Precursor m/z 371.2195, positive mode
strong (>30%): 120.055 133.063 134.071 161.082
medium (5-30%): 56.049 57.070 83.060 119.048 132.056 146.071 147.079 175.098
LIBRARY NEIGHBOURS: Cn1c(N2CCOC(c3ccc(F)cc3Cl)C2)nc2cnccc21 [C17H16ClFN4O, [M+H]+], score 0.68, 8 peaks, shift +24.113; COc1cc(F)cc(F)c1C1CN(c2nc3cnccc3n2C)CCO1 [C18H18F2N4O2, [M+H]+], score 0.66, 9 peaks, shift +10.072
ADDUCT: [M+H]+
NEUTRAL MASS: 370.2117
FORMULA: C19H26N6O2
DIAGNOSTIC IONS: 57.070 = butyl cation
SMILES: CC(C)(C)OC(=O)N1CCN(c2cccc(-n3cc(C4CC4)nn3)n2)CC1
NAME: tert-butyl 4-[6-(4-cyclopropyl-1H-1,2,3-triazol-1-yl)pyridin-2-yl]piperazine-1-carboxylate
INSTRUMENT: Orbitrap ID-X
COLLISION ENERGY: 60% (normalized)
